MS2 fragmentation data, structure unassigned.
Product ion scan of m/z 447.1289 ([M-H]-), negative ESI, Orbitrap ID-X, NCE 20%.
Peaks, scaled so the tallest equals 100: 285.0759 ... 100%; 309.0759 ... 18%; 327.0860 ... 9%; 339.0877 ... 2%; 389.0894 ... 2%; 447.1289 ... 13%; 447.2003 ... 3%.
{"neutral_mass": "448.1369", "formula": "C22H24O10", "np_class": "Shikimates and Phenylpropanoids > Flavonoids > Flavanones", "groups": "ketone; phenol; alcohol; methoxy; glycoside; benzene ring", "smiles": "C1(Oc2cc(O)c3c(c2)OC(c2ccc(OC)cc2)CC3=O)OC(CO)C(O)C(O)C1O", "name": "Isosakuranin"}
